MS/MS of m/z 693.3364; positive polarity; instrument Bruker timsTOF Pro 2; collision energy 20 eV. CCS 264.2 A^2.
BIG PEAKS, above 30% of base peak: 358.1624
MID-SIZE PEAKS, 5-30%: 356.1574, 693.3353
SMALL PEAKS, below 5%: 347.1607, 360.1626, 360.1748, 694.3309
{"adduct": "[2M+Na]+", "neutral_mass": "335.1733", "formula": "C18H25NO5", "rdbe": "7"}
